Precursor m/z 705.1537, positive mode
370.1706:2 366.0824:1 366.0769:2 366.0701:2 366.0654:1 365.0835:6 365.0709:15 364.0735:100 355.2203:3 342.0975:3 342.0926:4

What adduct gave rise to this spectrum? [2M+Na]+. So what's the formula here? C17H15N3O3S. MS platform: Bruker timsTOF Pro 2. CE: 40 eV. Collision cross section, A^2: 258.0.
